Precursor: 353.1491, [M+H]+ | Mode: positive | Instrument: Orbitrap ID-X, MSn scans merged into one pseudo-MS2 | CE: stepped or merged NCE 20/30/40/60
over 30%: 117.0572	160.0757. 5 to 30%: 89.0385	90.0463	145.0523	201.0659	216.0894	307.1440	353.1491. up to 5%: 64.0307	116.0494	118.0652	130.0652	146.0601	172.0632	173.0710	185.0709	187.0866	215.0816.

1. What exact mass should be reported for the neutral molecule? 352.1423
2. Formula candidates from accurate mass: C18H22F2N2OS (-0.8 ppm), C20H20N2O4 (-1.4 ppm), C13H25FN4O2S2 (+4.3 ppm); 37 CHNOPSFCl formulas within 5 ppm
3. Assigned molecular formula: C20H20N2O4
4. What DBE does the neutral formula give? 12
5. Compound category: Carboxylic acids and derivatives / Amino acids, peptides, and analogues
6. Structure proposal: COc1ccc2c(ccn2CC(=O)NC(Cc2ccccc2)C(=O)O)c1
